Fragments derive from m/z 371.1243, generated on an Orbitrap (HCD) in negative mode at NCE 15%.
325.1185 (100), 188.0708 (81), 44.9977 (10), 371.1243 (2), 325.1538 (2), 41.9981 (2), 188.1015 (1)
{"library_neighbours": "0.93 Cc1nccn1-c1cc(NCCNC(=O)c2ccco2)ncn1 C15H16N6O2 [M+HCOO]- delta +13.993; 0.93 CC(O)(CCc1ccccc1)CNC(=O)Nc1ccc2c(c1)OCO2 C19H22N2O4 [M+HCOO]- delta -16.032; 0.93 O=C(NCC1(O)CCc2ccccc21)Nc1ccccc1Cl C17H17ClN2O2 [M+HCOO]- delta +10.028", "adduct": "[M+HCOO]-", "neutral_mass": "326.1267", "formula": "C18H18N2O4", "precursor_ion": "C19H19N2O6-", "neutral_losses": "CH2O2 (formic acid from the adduct) to 325.1185", "smiles": "O=C(NCC1(O)CCc2ccccc21)Nc1ccc2c(c1)OCO2"}
